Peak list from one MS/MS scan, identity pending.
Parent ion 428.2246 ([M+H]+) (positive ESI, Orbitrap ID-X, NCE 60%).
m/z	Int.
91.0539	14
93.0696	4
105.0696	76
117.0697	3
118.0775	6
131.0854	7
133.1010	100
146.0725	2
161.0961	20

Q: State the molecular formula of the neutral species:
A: C25H33NO3S
Q: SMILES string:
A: CC(C)c1ccc(CN(C(=O)c2ccc(C(C)(C)C)cc2)C2CCS(=O)(=O)C2)cc1
